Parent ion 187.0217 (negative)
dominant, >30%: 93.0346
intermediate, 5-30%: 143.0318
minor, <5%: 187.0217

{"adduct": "[M-H]-", "formula": "C8H6F2O3", "smiles": "O=C(O)c1ccccc1OC(F)F", "name": "2-(difluoromethoxy)benzoic acid", "instrument": "Orbitrap ID-X", "collision_energy": "NCE 15"}
